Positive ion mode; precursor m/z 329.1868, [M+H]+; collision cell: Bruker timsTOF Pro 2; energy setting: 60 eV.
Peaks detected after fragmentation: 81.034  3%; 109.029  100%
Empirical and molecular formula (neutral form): C19H24N2O3
What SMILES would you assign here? Cc1ccoc1C(=O)N(C)CC1OCCN(C)C1c1ccccc1
Compound: N,3-dimethyl-N-{[(2S,3S)-4-methyl-3-phenylmorpholin-2-yl]methyl}furan-2-carboxamide
